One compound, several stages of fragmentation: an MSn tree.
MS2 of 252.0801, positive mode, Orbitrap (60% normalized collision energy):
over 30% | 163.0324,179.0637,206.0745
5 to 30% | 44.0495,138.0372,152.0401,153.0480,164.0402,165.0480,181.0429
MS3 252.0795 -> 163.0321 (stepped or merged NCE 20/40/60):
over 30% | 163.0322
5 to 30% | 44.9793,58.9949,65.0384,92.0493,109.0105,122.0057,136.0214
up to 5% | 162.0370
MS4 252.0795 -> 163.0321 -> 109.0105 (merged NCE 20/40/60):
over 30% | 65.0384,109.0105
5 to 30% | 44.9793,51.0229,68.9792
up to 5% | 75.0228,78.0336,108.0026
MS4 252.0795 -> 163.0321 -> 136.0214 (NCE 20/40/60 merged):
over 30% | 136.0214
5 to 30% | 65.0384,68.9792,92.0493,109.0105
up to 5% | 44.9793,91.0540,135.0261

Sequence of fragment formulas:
C11H14N3O2S+ -(C3H7NO2)-> C8H7N2S+ -(C2H2N2)-> C6H5S+
C11H14N3O2S+ -(C3H7NO2)-> C8H7N2S+ -(CHN)-> C7H6NS+
Adduct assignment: [M+H]+. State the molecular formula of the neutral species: C11H13N3O2S. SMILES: Cc1sc2ncnc(NC(C)C(=O)O)c2c1C. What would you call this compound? 2-(5,6-Dimethyl-thieno[2,3-d]pyrimidin-4-ylamino)-propionic acid.
